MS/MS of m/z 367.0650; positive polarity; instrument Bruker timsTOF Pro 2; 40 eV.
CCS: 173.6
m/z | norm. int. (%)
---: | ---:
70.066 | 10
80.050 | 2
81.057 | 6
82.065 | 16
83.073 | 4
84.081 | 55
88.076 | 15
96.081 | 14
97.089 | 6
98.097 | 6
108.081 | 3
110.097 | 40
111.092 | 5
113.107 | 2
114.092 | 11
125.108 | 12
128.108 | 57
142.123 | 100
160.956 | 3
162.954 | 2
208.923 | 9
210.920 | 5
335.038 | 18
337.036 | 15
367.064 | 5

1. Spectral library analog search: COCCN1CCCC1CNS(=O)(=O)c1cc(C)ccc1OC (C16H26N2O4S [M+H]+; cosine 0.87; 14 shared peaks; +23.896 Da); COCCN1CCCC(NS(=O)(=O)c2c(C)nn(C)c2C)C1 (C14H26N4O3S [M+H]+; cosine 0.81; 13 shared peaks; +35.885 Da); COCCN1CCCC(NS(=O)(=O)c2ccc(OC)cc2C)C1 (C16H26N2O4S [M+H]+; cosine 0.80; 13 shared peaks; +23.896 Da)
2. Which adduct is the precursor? [M+H]+
3. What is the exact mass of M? 366.0572
4. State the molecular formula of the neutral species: C14H20Cl2N2O3S
5. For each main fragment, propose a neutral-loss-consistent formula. 335.038 C13H17Cl2N2O2S+; 142.123 C8H16NO+; 128.108 C7H14NO+; 110.097 C7H12N+; 84.081 C5H10N+
6. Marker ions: 70.066 = pyrrolinium (proline/pyrrolidine immonium)
7. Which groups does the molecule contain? methoxy; tertiary amine; sulfonamide; benzene ring; pyrrolidine; aryl chloride
8. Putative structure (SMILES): COCCN1CCCC1CNS(=O)(=O)c1c(Cl)cccc1Cl
